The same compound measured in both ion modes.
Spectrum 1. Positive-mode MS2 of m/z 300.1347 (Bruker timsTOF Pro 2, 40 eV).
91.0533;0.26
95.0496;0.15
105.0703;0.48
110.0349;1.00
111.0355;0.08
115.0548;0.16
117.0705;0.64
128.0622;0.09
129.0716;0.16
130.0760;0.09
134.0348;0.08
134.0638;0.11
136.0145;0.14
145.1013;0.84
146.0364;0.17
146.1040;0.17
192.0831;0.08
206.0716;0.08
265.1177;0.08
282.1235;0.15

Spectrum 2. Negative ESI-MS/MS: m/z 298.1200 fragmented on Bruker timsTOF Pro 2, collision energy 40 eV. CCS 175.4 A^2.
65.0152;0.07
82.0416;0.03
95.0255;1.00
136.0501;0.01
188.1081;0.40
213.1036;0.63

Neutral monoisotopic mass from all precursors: 299.1274 from 300.1347 as [M+H]+; 299.1273 from 298.1200 as [M-H]-.
formula	C16H17N3O3
fragments	from the [M+H]+ precursor, 145.1013 C11H13+, 117.0705 C9H9+, 110.0349 C4H4N3O+, 105.0703 C8H9+, 91.0533 C7H7+
smiles	c1(C2(C)CC(C(=O)Nc3cc(C(=O)O)[nH]n3)C2)ccccc1
name	3-(3-methyl-3-phenylcyclobutaneamido)-1H-pyrazole-5-carboxylic acid
